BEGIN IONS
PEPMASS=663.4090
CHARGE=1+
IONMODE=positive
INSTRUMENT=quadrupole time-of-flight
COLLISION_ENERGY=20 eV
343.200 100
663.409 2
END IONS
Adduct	[2M+Na]+
Neutral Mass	320.2100
Formula	C18H28N2O3
Rdbe	6
